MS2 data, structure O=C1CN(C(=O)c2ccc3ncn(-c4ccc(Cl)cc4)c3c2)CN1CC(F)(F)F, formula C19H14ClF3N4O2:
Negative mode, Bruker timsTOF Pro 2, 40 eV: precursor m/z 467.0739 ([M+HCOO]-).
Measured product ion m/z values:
128.9956 79; 184.0533 122; 269.0535 123; 278.0498 115; 294.0408 144; 296.0587 1000 [C16H11ClN3O-]; 332.0387 61; 352.0476 386
